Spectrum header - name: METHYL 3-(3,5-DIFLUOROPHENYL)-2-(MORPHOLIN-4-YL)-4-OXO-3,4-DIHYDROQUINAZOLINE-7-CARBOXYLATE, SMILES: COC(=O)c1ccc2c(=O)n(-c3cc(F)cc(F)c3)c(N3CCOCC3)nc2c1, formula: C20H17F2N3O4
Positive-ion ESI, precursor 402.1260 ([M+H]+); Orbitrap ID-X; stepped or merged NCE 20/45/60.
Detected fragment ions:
big peaks [> 30 %]: 315.0576 / 402.1255
mid-size peaks [5–30 %]: 120.0440 / 228.0493 / 358.0995
small peaks [≤ 5 %]: 204.0654 / 255.0365
